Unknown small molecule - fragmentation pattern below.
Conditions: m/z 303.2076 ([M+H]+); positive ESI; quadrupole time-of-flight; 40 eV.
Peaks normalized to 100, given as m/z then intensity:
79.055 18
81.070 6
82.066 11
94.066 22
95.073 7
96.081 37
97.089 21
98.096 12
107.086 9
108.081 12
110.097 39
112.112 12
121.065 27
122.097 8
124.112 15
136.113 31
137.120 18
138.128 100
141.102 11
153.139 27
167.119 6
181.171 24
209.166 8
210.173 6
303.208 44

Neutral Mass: 302.1994
Formula: C18H26N2O2
Rdbe: 7
Groups: amide; tertiary amine; benzene ring; piperidine
Smiles: CC(Oc1ccccc1)C(=O)NC1CC2CCCC(C1)N2C
